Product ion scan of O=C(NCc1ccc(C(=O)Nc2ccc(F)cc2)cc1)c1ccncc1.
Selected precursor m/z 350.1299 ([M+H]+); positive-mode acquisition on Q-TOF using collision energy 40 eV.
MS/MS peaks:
major (30-100%): 118.042 239.082 [C14H11N2O2+]
moderate (5-30%): 89.039 90.047 106.030 107.050 200.088 [C13H11FN+] 211.087 [C13H11N2O+] 228.082 [C14H11FNO+]
minor (0-5%): 78.035
